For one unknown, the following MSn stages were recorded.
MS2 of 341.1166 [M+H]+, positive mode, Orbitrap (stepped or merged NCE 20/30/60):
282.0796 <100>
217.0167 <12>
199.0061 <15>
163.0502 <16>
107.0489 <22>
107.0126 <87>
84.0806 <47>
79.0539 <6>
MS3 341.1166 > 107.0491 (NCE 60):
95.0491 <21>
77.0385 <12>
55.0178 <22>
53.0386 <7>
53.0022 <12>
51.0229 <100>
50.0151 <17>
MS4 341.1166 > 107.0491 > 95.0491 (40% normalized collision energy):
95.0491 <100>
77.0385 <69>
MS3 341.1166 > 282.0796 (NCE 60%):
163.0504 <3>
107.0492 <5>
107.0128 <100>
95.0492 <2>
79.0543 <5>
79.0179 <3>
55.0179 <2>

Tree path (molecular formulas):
C15H21N2O5S+ -(C8H14N2O4S)-> C7H7O+ -(C)-> C6H7O+
C15H21N2O5S+ -(C2H5NO)-> C13H16NO4S+
{"formula": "C15H20N2O5S", "smiles": "CNC(=O)C1CCCCN1S(=O)(=O)c1cccc2c1OCCO2"}
